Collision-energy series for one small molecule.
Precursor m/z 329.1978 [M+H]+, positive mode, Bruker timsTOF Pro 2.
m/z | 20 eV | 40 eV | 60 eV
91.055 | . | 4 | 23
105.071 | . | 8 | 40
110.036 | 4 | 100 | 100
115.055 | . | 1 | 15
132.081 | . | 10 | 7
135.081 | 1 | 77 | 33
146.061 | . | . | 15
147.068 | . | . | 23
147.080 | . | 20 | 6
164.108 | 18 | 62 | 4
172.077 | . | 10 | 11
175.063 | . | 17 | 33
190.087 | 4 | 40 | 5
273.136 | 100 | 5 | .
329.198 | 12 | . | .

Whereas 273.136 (C14H17N4O2+) is the most intense fragment under gentle conditions, 110.036 (C4H4N3O+) prevails under harsh ones.
1. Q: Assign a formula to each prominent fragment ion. 273.136 C14H17N4O2+; 190.087 C11H12NO2+; 172.077 C11H10NO+; 164.108 C10H14NO+; 147.080 C10H11O+; 147.068 C7H7N4+; 146.061 C9H8NO+; 135.081 C9H11O+
2. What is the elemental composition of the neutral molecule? C18H24N4O2
3. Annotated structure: COc1cccc2c1CCN(C(=O)Nc1cnn(C(C)(C)C)c1)C2
